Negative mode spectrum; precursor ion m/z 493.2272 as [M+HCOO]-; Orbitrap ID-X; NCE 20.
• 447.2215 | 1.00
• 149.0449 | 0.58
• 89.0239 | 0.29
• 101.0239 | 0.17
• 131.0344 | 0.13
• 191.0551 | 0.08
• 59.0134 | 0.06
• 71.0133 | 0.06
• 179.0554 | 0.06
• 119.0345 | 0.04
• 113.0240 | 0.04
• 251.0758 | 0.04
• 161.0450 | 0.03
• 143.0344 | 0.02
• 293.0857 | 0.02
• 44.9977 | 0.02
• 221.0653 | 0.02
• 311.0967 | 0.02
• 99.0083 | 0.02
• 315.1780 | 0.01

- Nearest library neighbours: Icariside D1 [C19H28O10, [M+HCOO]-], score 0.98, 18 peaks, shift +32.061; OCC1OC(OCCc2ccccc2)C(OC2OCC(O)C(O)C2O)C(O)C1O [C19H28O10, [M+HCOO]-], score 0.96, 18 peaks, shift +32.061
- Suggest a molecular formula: C21H36O10
- Can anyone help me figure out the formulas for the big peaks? 447.2215 C21H35O10-, 191.0551 C7H11O6-, 149.0449 C5H9O5-, 131.0344 C5H7O4-, 101.0239 C4H5O3-, 89.0239 C3H5O3-, 71.0133 C3H3O2-, 59.0134 C2H3O2-
- Neutral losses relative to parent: CH2O2 (formic acid from the adduct) to 447.2215
- Which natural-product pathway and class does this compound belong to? Terpenoids; Monoterpenoids
- Please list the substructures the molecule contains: alcohol, glycoside, prenyl
- Tentative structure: CC(C)=CCCC(C)=CCOC1OC(COC2OCC(O)(CO)C2O)C(O)C(O)C1O
- Which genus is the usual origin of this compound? Hypoxis
